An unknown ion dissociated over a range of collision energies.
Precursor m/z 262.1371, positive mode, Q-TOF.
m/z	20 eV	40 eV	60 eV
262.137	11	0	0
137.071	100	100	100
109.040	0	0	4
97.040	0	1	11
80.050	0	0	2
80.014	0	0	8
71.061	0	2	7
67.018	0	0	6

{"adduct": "[M+H]+", "formula": "C11H17F2N3O2", "smiles": "CC(O)(CNCc1cc2n(n1)CCCO2)C(F)F", "name": "1,1-difluoro-2-methyl-3-[({5H,6H,7H-pyrazolo[3,2-b][1,3]oxazin-2-yl}methyl)amino]propan-2-ol"}
